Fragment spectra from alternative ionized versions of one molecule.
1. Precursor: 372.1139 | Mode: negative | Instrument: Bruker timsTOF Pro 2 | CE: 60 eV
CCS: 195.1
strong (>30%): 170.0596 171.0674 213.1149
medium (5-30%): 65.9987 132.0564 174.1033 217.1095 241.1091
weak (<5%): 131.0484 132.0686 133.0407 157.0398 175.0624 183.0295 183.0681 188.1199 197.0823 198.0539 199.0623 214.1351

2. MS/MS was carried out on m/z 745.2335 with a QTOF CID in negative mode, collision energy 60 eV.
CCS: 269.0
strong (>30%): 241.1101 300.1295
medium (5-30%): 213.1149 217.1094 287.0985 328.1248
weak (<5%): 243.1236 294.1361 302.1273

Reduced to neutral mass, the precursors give 373.1212 from 372.1139 as [M-H]-, 373.1204 from 745.2335 as [2M-H]-.
- Suggest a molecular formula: C17H19N5O3S
- Main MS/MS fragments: from the [M-H]- precursor, 217.1095 C11H13N4O-; 213.1149 C12H13N4-; 174.1033 C10H12N3-; 171.0674 C9H7N4-; 132.0564 C7H6N3-
- Write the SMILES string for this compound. Cc1cc(C(=O)NCCc2nc(C(=O)O)cs2)c2cnn(C(C)C)c2n1
- Give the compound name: 2-(2-{[6-methyl-1-(propan-2-yl)-1H-pyrazolo[3,4-b]pyridin-4-yl]formamido}ethyl)-1,3-thiazole-4-carboxylic acid
